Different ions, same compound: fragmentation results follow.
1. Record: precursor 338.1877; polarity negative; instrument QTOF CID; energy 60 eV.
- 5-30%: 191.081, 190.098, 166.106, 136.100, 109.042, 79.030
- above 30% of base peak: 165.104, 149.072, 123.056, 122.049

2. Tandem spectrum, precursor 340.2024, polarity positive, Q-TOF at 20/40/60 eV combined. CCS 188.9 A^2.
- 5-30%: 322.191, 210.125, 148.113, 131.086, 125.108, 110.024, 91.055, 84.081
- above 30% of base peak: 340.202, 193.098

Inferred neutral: 339.1950 from 338.1877 as [M-H]-, 339.1951 from 340.2024 as [M+H]+
Question: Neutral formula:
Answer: C20H25N3O2
Question: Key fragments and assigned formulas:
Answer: from the [M-H]- precursor, 190.098 C10H12N3O-, 165.104 C9H13N2O-, 149.072 C8H9N2O-, 136.100 C8H12N2-, 109.042 C5H5N2O-
Question: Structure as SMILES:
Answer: Cc1ccccc1C1CC1NC(=O)c1c(C)nc(C(C)(C)C)[nH]c1=O
